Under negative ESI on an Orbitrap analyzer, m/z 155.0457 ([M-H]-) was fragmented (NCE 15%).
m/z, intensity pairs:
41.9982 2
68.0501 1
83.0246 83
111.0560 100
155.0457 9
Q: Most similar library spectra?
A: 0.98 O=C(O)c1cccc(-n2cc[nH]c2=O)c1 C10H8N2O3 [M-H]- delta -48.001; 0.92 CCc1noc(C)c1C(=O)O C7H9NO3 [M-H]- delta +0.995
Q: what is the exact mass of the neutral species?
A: 156.0535
Q: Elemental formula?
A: C6H8N2O3
Q: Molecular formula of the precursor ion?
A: C6H7N2O3-
Q: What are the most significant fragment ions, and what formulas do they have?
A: 111.0560 C5H7N2O-, 83.0246 C3H3N2O-
Q: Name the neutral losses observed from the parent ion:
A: CO2 (carbon dioxide) to 111.0560
Q: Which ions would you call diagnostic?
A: 41.9982 = cyanate
Q: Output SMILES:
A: CCn1c(C(=O)O)c[nH]c1=O
Q: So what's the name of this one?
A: 1-ethyl-2-hydroxy-1H-imidazole-5-carboxylic acid
